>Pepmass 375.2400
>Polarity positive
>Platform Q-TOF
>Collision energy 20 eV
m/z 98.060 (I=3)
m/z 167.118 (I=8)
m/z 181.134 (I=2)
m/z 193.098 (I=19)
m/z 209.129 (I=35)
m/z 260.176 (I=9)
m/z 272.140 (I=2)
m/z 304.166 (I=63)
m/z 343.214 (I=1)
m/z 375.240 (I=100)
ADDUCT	[M+H]+
FORMULA	C20H30N4O3
NAME	N-(2-methoxyethyl)-N-[(pyridin-2-yl)methyl]-1-(pyrrolidine-1-carbonyl)piperidine-4-carboxamide
SMILES	c1ccnc(CN(CCOC)C(=O)C2CCN(C(=O)N3CCCC3)CC2)c1
